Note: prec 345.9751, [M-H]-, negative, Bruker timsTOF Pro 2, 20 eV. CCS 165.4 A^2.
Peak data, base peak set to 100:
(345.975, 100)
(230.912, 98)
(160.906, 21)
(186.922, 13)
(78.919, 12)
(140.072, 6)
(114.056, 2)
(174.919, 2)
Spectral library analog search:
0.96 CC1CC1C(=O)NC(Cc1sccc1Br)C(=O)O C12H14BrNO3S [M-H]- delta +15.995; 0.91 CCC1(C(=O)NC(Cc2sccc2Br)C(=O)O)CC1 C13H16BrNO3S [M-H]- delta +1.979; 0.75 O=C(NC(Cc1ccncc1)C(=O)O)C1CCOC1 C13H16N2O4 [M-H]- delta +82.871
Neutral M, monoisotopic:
346.9827
MolecularFormula:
C12H14BrNO4S
Write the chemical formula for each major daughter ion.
230.912 C7H4BrO2S-, 186.922 C6H4BrS-, 160.906 C4H2BrS-
Canonical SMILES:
O=C(O)C(Cc1sccc1Br)NC(=O)C1CCCO1
